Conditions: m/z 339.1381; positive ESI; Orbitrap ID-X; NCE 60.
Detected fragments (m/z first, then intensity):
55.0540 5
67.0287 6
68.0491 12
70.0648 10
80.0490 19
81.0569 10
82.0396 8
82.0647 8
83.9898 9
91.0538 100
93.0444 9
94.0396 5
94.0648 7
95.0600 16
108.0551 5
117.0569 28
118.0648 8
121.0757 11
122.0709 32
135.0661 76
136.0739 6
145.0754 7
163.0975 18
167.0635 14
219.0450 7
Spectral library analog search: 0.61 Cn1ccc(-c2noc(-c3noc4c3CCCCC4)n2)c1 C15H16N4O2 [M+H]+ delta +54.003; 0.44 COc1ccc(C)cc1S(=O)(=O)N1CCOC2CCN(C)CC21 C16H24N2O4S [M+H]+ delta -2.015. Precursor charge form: [M+H]+. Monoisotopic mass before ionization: 338.1314. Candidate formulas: C9H19F5N6S (-1.1 ppm), C17H18N6S (-1.6 ppm), C18H24Cl2N2 (-2.5 ppm), C19H19ClN4 (+3.0 ppm); 32 CHNOPSFCl formulas within 5 ppm. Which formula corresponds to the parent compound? C17H18N6S. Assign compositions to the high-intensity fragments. 121.0757 C7H9N2+; 95.0600 C5H7N2+; 93.0444 C5H5N2+; 91.0538 C7H7+; 80.0490 C5H6N+. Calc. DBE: 12. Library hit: 3-benzyl-6-(1-methyl-3-propyl-1H-pyrazol-5-yl)[1,2,4]triazolo[3,4-b][1,3,4]thiadiazole. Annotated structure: CCCc1cc(-c2nn3c(Cc4ccccc4)nnc3s2)n(C)n1.
